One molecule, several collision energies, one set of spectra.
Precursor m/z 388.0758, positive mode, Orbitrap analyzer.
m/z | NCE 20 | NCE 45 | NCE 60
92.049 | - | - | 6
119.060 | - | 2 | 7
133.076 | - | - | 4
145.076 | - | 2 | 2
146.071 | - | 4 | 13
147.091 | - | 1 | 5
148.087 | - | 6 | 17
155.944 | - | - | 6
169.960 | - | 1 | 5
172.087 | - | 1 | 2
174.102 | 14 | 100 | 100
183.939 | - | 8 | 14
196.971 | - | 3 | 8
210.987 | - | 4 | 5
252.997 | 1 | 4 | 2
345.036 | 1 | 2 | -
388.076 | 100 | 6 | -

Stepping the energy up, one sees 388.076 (C17H19BrN5O+) lose its lead to 174.102 (C10H12N3+).
adduct	[M+H]+
fragments	183.939 C6H3BrNO+; 174.102 C10H12N3+; 148.087 C8H10N3+; 146.071 C8H8N3+
formula	C17H18BrN5O
smiles	CN(C(=O)c1cncc(Br)c1)C1CN(c2cc3c(nn2)CCC3)C1
